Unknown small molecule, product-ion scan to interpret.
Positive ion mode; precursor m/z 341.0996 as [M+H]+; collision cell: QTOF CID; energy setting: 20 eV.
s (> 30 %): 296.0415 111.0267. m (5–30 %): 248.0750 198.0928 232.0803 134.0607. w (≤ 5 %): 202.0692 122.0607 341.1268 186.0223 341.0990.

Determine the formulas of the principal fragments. 296.0415 C13H14NO3S2+; 232.0803 C13H14NOS+; 202.0692 C12H12NS+; 134.0607 C8H8NO+; 122.0607 C7H8NO+; 111.0267 C6H7S+. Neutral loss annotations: C2H7N (dimethylamine or ethylamine) to 296.0415. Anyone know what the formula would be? C15H20N2O3S2. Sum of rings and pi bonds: 7. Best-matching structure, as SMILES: COc1cc(NCc2ccc(C)s2)ccc1S(=O)(=O)N(C)C.
